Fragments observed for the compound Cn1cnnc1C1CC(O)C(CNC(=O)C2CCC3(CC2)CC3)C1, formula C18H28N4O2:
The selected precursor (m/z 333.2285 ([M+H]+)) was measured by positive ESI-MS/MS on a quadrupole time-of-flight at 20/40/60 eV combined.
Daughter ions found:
(67.054 14), (79.054 7), (84.056 13), (109.102 18), (147.079 9), (150.103 6), (162.103 68), (179.130 45), (197.140 64), (315.218 17), (333.229 100)
CCS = 186.2
